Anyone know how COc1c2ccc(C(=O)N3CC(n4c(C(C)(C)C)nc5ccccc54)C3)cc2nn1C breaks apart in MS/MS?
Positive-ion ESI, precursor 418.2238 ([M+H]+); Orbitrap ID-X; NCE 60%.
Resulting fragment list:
strong (>30%): 189.0654 [C10H9N2O2+]
medium (5-30%): 161.0705 [C9H9N2O+] 174.0420 179.0811
weak (<5%): 120.0439 146.0471
